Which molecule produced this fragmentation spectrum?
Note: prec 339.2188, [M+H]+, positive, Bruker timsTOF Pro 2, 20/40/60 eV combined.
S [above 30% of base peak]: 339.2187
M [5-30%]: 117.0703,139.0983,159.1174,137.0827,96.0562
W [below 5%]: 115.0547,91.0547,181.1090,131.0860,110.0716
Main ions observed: 159.1174 C12H15+, 139.0983 C6H11N4+, 137.0827 C6H9N4+, 117.0703 C9H9+, 96.0562 C4H6N3+. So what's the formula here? C20H26N4O. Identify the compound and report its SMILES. Cc1nnc2n1CCN(C(=O)CC1CCC(C)(C)c3ccccc31)C2.
